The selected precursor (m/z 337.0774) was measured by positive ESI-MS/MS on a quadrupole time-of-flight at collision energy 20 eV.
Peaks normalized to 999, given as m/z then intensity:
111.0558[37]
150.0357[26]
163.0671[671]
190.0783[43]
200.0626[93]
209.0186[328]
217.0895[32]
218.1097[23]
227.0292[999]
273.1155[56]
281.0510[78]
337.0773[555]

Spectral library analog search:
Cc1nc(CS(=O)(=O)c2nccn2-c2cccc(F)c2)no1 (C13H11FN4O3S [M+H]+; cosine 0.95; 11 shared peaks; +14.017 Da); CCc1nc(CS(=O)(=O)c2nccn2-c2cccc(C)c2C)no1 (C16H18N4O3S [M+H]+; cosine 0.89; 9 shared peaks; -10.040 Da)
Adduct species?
[M+H]+
What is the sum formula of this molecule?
C14H13FN4O3S
Structure, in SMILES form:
CCc1nc(CS(=O)(=O)c2nccn2-c2cccc(F)c2)no1
